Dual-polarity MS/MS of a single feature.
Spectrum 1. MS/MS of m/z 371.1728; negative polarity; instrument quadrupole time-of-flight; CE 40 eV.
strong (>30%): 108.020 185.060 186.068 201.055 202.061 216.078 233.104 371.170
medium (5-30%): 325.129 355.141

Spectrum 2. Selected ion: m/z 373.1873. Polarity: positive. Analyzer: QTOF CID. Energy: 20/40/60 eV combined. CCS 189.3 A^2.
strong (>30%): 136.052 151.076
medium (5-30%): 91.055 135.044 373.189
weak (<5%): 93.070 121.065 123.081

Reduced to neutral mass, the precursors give 372.1801 from 371.1728 as [M-H]-, 372.1800 from 373.1873 as [M+H]+.
Formula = C19H24N4O4
Fragments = from the [M+H]+ precursor, 151.076 C9H11O2+, 136.052 C6H6N3O+, 135.044 C8H7O2+, 91.055 C7H7+
Smiles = CCN1CC(C(=O)Nc2ccnn2Cc2cccc(OC)c2OC)CC1=O
